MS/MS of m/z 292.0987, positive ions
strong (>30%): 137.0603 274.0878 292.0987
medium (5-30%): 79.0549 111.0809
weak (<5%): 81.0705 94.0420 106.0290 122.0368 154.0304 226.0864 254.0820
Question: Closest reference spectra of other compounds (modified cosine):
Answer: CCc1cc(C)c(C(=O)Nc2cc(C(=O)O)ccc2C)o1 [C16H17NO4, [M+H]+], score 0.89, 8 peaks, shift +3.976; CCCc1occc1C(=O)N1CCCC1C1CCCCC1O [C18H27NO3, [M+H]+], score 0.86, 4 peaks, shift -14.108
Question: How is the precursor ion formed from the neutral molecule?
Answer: [M+H]+
Question: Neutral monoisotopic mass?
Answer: 291.0907
Question: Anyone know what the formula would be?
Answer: C15H14FNO4
Question: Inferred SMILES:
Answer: CCc1cc(C)c(C(=O)Nc2cc(C(=O)O)ccc2F)o1
Question: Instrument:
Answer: Bruker timsTOF Pro 2
Question: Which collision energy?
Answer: 20/40/60 eV combined
Question: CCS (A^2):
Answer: 167.4
